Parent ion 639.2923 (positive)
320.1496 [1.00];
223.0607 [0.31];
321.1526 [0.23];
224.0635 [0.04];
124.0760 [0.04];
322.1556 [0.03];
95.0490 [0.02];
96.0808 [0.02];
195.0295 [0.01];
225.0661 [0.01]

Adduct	[2M+H]+
Formula	C17H21NO5
Fragments	320.1496 C17H22NO5+; 223.0607 C11H11O5+; 124.0760 C7H10NO+
Name	2-[2-ethoxy-4-(4-methylidenepiperidine-1-carbonyl)phenoxy]acetic acid
Smiles	C(=O)(O)COc1ccc(C(=O)N2CCC(=C)CC2)cc1OCC
Instrument	Bruker timsTOF Pro 2
Collision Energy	20/40/60 eV combined
Ccs	242.8
